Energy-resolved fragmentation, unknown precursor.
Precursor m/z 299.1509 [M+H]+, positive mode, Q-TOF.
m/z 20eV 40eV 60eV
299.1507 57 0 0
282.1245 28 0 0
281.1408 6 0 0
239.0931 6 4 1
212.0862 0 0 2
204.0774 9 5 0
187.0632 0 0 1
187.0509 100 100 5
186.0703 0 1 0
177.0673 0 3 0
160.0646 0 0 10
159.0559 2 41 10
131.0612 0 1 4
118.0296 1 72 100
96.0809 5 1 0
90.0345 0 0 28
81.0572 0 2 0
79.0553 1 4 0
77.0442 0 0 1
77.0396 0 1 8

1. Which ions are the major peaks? 282.1245 C16H16N3O2+, 187.0509 C10H7N2O2+, 160.0646 C9H8N2O+, 159.0559 C9H7N2O+
2. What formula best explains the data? C16H18N4O2
3. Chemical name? rac-7-[(1R,5S)-1-amino-3-azabicyclo[3.2.0]heptane-3-carbonyl]-2-methyl-3,4-dihydroquinazolin-4-one
4. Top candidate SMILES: Cc1nc2cc(C(=O)N3CC4CCC4(N)C3)ccc2c(=O)[nH]1
